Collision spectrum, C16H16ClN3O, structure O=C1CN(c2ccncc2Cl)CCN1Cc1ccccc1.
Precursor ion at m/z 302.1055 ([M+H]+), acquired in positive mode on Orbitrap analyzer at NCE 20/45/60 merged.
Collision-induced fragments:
strong (>30%): 302.106 [C16H17ClN3O+]
medium (5-30%): 91.054 [C7H7+] 113.003 [C8HO+] 114.010 [C5H5ClN+] 141.021 [C6H6ClN2+] 155.037 [C7H8ClN2+]
weak (<5%): 119.060 [C7H7N2+] 127.018 [C9H3O+] 154.005 [C7H5ClNO+] 154.029 175.074 [C9H9N3O+]
